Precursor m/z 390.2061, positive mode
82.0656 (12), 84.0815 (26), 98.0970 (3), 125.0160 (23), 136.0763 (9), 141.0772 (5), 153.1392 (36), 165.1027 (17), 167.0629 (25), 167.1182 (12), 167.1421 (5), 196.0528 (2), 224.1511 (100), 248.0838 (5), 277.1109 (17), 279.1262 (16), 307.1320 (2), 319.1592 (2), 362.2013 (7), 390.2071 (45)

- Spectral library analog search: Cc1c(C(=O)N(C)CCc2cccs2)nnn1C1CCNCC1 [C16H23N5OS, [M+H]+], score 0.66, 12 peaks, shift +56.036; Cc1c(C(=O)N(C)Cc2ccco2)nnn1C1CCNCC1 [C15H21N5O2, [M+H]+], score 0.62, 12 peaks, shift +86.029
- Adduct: [M+H]+
- Formulas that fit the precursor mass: C15H25F2N7O3 (+0.3 ppm), C25H27NO3 (-0.7 ppm), C20H28ClN5O (+1.5 ppm), C20H30F3NOS (-3.1 ppm), C14H30ClF2N5O3 (-4.4 ppm); 70 CHNOPSFCl formulas within 10 ppm
- What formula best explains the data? C20H28ClN5O
- Any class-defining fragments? 125.0160 = chlorobenzyl, 84.0815 = tetrahydropyridinium (piperidine type)
- Candidate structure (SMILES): Cc1c(C(=O)N(C)C(c2ccccc2Cl)C(C)C)nnn1C1CCNCC1
- Instrument: Bruker timsTOF Pro 2
- Collision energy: 20 eV
- CCS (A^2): 197.9
